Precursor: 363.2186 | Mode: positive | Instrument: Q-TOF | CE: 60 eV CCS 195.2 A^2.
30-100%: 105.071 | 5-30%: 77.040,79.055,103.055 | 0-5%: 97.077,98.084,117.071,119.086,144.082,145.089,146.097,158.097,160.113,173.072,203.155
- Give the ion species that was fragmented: [M+H]+
- Mass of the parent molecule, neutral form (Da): 362.2107
- Which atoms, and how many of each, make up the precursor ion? C22H27N4O+
- Assigned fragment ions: 203.155 C13H19N2+, 105.071 C8H9+, 103.055 C8H7+, 79.055 C6H7+, 77.040 C6H5+
- What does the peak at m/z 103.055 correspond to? C8H7+
- Precursor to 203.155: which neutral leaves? C9H8N2O
- Peaks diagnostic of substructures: 77.040 = phenyl
- Which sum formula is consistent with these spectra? C22H26N4O
- Compute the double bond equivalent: 12
- What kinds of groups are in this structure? tertiary amine; benzene ring; piperazine; pyrimidine
- Give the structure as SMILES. Cc1ccccc1CN1CCN(CCc2nc3ccccc3c(=O)[nH]2)CC1
